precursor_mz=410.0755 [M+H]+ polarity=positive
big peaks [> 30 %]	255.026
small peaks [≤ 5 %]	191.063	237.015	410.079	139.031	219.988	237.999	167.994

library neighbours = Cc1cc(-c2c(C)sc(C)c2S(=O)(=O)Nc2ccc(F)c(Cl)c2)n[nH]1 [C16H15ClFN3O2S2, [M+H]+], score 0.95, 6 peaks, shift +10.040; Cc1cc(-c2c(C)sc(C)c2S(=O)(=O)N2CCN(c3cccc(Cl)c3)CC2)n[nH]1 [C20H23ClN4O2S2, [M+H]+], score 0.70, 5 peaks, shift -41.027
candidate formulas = C18H20ClN3O2S2 (-0.8 ppm), C18H17ClF5NS (-2.0 ppm), C20H21Cl2NO2S (+3.0 ppm), C13H15ClF3N7OS (-4.2 ppm), C24H9F2N3O2 (+4.7 ppm); 111 CHNOPSFCl formulas within 5 ppm
formula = C18H20ClN3O2S2
groups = sulfonamide; benzene ring; thiophene; pyrazole; aryl chloride
name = N-[2-(4-CHLOROPHENYL)ETHYL]-2,5-DIMETHYL-4-(3-METHYL-1H-PYRAZOL-5-YL)THIOPHENE-3-SULFONAMIDE
smiles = Cc1cc(-c2c(C)sc(C)c2S(=O)(=O)NCCc2ccc(Cl)cc2)n[nH]1
instrument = Orbitrap ID-X
collision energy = NCE 30
